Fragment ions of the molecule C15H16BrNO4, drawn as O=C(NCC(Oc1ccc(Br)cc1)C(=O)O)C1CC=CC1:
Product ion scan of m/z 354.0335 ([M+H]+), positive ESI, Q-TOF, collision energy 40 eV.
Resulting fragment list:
strong (>30%): 67.055 [C5H7+] 118.042 [C8H6O+] 135.068 [C8H9NO+] 196.960 [C8H6BrO+] 213.987 [C8H9BrNO+]
medium (5-30%): 259.994 [C9H11BrNO3+] 89.048 [C3H7NO2+] 65.039 [C5H5+]
